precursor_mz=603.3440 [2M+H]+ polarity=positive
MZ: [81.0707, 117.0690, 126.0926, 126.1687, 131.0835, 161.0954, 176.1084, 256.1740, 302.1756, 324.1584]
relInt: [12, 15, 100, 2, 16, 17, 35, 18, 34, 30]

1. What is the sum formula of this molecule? C18H23NO3
2. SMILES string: C=CC(CC(=O)NC1CCC(C(=O)O)CC1)c1ccccc1
3. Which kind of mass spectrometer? Bruker timsTOF Pro 2
4. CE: 60 eV
5. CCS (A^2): 242.8
